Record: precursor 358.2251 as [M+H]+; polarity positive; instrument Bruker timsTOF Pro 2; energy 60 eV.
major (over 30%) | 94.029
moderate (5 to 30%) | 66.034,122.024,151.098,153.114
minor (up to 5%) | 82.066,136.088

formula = C19H27N5O2
smiles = CC(C)Oc1cccc(C(=O)N2CCC(c3nncn3C(C)C)CC2)n1
